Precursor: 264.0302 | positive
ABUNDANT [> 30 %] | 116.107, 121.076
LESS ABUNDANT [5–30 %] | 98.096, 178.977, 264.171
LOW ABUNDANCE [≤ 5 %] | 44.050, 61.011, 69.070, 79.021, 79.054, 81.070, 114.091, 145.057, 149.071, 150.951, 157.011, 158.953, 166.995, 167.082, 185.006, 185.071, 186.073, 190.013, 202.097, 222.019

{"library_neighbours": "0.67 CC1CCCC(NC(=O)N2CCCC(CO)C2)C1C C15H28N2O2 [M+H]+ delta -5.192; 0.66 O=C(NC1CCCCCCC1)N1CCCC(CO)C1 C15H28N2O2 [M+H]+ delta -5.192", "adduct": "[M+H-H2O]+", "formula": "C10H10F3NO3S", "rdbe": "5", "instrument": "Orbitrap ID-X", "collision_energy": "NCE 30%"}
